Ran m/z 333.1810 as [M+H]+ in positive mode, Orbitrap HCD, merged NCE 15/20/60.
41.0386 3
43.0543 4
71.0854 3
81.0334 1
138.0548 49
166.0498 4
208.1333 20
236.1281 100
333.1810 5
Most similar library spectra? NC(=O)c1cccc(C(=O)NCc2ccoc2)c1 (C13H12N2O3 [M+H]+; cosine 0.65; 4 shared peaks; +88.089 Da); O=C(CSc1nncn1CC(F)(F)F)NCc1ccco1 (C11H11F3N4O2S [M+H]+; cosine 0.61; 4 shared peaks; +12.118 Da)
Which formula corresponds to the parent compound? C18H24N2O4
Hydrogen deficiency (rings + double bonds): 8
Q: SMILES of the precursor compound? Cc1c(OCC(=O)NCc2ccco2)c(=O)ccn1CCC(C)C
